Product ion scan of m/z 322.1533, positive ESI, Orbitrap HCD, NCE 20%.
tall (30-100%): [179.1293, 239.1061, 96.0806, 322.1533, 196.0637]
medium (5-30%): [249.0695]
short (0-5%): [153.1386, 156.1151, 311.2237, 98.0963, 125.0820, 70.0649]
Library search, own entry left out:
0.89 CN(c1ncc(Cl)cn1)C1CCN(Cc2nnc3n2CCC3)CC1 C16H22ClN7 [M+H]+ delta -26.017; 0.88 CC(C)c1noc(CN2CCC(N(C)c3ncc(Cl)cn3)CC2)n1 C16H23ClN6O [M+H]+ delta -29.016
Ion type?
[M+H]+
Formula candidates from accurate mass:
C12H24FN5S2 (+1.0 ppm), C14H20ClN7 (-2.6 ppm), C16H23ClF3N (-3.4 ppm), C11H20FN5O5 (+3.7 ppm), C9H22F3N5O2S (+4.3 ppm); 16 CHNOPSFCl formulas within 5 ppm
Assigned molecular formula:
C14H20ClN7
Ion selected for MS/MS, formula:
C14H21ClN7+
Which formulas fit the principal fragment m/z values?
239.1061 C11H16ClN4+; 196.0637 C9H11ClN3+; 179.1293 C9H15N4+; 96.0806 C6H10N+
Identify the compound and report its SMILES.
c1nc(CN2CCC(N(C)c3ncc(Cl)cn3)CC2)n(C)n1
